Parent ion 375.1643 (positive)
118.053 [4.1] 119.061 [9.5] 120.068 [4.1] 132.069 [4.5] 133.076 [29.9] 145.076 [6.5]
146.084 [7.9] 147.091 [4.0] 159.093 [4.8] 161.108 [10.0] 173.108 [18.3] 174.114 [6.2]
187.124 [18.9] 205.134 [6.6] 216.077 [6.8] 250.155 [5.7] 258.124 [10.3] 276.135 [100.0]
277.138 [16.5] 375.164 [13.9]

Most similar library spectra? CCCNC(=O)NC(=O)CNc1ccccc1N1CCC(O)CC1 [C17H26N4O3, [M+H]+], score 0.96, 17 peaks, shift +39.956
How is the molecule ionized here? [M+H]+
Formula: C16H21F3N4O3
Give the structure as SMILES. O=C(CNc1ccccc1N1CCC(O)CC1)NC(=O)NCC(F)(F)F
Instrument: Bruker timsTOF Pro 2
CE: 20/40/60 eV combined
Collision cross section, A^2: 183.8
